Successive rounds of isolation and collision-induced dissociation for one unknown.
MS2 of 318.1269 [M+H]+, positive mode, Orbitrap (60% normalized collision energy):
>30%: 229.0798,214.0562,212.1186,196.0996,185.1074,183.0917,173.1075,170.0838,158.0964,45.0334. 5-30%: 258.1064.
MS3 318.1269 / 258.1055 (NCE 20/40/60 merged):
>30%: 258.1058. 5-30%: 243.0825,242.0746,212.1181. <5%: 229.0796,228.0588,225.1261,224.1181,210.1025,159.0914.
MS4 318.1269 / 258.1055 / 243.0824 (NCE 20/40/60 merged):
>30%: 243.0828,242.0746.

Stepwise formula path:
C16H20N3O2S+, minus C2H4O2 gives C14H16N3S+, minus CH3 gives C13H13N3S+
FORMULA	C16H19N3O2S
SMILES	COCC(=O)Nc1c2c(nn1-c1ccc(C)cc1C)CSC2
